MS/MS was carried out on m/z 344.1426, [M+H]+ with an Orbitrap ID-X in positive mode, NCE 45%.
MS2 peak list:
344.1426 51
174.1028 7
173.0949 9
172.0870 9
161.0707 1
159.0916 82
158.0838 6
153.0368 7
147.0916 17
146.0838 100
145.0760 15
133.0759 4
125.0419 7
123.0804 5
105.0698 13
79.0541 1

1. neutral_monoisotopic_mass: 343.1354
2. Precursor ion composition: C18H22N3O2S+
3. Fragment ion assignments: 159.0916 C10H11N2+; 147.0916 C9H11N2+; 146.0838 C9H10N2+; 145.0760 C9H9N2+; 105.0698 C8H9+
4. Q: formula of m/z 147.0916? C9H11N2+
5. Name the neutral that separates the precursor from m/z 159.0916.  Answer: C8H11NO2S
6. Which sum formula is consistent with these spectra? C18H21N3O2S
7. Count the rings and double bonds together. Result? 10
8. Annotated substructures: sulfonamide, benzene ring, pyridine, imidazole
9. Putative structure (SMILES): O=S(=O)(NCCc1cn2cccc(C)c2n1)c1ccc(C)cc1C
